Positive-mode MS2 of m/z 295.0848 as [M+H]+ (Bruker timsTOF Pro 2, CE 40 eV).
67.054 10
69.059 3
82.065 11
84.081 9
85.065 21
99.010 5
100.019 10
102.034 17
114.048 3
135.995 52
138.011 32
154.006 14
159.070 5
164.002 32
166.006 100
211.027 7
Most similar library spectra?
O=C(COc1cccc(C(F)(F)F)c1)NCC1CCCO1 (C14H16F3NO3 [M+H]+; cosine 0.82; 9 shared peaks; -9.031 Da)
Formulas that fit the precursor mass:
C14H15ClN2O3 (+1.4 ppm), C10H16FN2O5P (-1.9 ppm), C10H16F2N4S2 (-3.1 ppm), C8H17ClF2N2O5 (-6.4 ppm), C12H12ClFN6 (-7.1 ppm); 50 CHNOPSFCl formulas within 10 ppm
So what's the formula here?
C14H15ClN2O3
Top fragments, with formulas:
166.006 C8H5ClNO+, 154.006 C7H5ClNO+, 138.011 C7H5ClN+, 135.995 C7H3ClN+, 102.034 C7H4N+, 85.065 C5H9O+, 82.065 C5H8N+, 67.054 C5H7+
Structure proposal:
N#Cc1ccc(OCC(=O)NCC2CCCO2)cc1Cl
